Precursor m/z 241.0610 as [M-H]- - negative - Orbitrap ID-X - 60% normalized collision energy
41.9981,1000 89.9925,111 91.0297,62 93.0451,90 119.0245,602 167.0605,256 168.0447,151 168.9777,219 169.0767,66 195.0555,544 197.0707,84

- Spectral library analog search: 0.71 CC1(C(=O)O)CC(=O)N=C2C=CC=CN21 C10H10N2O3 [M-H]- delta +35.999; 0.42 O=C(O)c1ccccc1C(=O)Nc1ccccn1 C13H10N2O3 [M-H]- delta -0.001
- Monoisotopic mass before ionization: 242.0691
- Which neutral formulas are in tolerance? C9H14F3O2P (-0.3 ppm), C10H14ClF3O (-1.0 ppm), C13H10N2O3 (-3.6 ppm); 11 CHNOPSFCl formulas within 5 ppm
- Identify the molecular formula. C13H10N2O3
- Which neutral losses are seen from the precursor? CO2 (carbon dioxide) to 197.0707; CH2O2 (formic acid (or H2O + CO)) to 195.0555
- What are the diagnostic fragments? 41.9981 = cyanate
- What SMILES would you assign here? O=C(Nc1cnccc1C(=O)O)c1ccccc1
